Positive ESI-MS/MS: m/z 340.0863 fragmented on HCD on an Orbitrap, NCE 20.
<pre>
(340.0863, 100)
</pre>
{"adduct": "[M+H]+", "formula": "C16H13N5O2S", "precursor_ion": "C16H14N5O2S+", "smiles": "c12ccccc1ccc(Sc1nc3c(c(=O)[nH]c(=O)n3C)n1C)n2"}
